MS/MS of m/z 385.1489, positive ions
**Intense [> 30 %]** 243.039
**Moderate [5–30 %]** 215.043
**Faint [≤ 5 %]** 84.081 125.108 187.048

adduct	[M+H]+
candidate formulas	C18H24O9 (-1.1 ppm), C17H19F3N4O3 (+1.8 ppm), C17H27F3O2S2 (+3.0 ppm), C21H30Cl2S (-7.6 ppm); 120 CHNOPSFCl formulas within 10 ppm
formula	C17H19F3N4O3
smiles	O=C(c1ccc2c(c1)[nH]c(=O)n2CC(F)(F)F)N1CCC(C)(C(=O)NC)C1
instrument	Bruker timsTOF Pro 2
collision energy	40 eV
ccs	189.4
